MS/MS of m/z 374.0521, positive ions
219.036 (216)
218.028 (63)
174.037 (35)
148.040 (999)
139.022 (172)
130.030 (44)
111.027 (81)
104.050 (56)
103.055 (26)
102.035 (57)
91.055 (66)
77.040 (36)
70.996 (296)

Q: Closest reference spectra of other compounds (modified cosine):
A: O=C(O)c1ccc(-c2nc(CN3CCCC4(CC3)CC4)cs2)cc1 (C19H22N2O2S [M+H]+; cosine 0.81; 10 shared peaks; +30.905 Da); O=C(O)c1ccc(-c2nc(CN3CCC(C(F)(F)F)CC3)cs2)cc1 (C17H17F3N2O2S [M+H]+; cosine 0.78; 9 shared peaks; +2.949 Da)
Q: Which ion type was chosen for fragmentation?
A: [M+H]+
Q: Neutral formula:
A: C18H15NO4S2
Q: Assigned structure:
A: Cc1ccc(S(=O)(=O)Cc2csc(-c3cccc(C(=O)O)c3)n2)cc1
Q: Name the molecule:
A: 3-{4-[(4-methylbenzenesulfonyl)methyl]-1,3-thiazol-2-yl}benzoic acid
Q: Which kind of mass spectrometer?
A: Bruker timsTOF Pro 2
Q: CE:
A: 60 eV
Q: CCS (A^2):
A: 188.6
